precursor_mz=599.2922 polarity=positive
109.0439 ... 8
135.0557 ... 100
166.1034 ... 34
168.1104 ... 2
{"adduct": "[2M+H]+", "formula": "C17H18FN3O", "diagnostic_ions": "109.0439 = fluorobenzyl", "smiles": "C1CCc2[nH]nc(C(=O)NC3(Cc4ccc(F)cc4)CC3)c21", "instrument": "Bruker timsTOF Pro 2", "collision_energy": "60 eV", "ccs": "243.6"}
